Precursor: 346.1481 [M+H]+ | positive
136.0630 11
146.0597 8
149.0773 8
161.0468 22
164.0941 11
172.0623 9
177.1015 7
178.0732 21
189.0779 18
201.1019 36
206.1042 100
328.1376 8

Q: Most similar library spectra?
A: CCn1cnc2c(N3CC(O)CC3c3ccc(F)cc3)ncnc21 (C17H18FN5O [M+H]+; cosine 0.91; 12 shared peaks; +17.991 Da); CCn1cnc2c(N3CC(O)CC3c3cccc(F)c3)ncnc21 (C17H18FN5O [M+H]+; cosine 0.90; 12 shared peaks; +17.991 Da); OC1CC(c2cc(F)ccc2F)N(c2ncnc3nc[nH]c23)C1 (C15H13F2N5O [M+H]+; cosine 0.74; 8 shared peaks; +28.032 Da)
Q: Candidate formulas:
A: C9H19ClF3N9 (+1.2 ppm), C17H17F2N5O (+2.0 ppm), C12H24FNO9 (-7.8 ppm), C14H27ClF2NO2P (-8.0 ppm); 57 CHNOPSFCl formulas within 10 ppm
Q: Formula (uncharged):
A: C17H17F2N5O
Q: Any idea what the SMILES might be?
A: CCn1cnc2c(N3CC(O)CC3c3ccc(F)c(F)c3)ncnc21
Q: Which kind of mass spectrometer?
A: Bruker timsTOF Pro 2
Q: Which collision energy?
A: 40 eV
Q: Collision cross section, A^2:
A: 177.2
